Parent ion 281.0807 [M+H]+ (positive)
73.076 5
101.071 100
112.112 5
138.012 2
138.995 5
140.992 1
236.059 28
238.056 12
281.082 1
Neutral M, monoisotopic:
280.0727
Formulas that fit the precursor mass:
C7H16ClF3N4S (-0.7 ppm), C12H13ClN4O2 (+2.6 ppm), C10H12N6O2S (-2.9 ppm), C10H18ClN2O3P (-3.3 ppm), C6H13F4N4O2P (+7.8 ppm); 45 CHNOPSFCl formulas within 10 ppm
Chemical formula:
C12H13ClN4O2
Report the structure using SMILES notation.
CN(CC(N)=O)Cc1noc(-c2ccc(Cl)cc2)n1
Instrument:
Bruker timsTOF Pro 2
Collision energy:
20 eV
CCS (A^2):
167.5
